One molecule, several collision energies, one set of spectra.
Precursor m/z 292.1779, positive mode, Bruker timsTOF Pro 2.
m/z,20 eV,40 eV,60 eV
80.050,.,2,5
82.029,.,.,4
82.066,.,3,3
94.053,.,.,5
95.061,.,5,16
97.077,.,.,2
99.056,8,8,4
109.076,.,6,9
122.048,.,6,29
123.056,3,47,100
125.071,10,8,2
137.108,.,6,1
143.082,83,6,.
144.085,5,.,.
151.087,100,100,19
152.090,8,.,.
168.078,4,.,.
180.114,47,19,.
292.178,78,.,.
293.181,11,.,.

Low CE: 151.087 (C8H11N2O+) most intense. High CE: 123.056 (C6H7N2O+) most intense.
{"adduct": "[M+H]+", "formula": "C14H21N5O2", "smiles": "CCn1nc(C)c(C(=O)N2CC(N3CCNC3=O)C2)c1C"}
